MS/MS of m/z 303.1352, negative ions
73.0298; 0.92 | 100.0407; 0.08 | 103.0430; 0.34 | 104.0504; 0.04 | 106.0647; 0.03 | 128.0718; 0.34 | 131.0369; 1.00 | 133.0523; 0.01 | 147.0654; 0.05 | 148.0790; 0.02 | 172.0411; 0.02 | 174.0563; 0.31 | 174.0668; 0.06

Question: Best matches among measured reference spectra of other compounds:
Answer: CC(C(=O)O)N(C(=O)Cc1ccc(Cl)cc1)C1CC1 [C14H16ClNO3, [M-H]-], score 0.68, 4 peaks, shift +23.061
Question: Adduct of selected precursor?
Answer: [M-H]-
Question: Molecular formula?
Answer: C16H20N2O4
Question: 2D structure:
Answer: CC(=O)Nc1ccc(CC(=O)N(C2CC2)C(C)C(=O)O)cc1
Question: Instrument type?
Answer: Bruker timsTOF Pro 2
Question: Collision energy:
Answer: 60 eV
Question: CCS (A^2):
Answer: 177.8
